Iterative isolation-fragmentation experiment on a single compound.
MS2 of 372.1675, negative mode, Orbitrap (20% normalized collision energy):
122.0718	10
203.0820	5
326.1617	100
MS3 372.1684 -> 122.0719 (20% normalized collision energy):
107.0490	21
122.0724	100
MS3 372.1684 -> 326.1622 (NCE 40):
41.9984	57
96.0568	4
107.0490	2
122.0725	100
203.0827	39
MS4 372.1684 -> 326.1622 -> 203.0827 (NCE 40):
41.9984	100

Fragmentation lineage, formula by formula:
C18H22N5O4- -(C12H14N2O4)-> C6H8N3-
C18H22N5O4- -(CH2O2)-> C17H20N5O2- -(C6H9N3)-> C11H11N2O2-
Adduct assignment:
[M+HCOO]-
Neutral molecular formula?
C17H21N5O2
Annotation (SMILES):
CCc1nc(C(C)NC(=O)c2ccc3c(c2)CCN3C(C)=O)n[nH]1
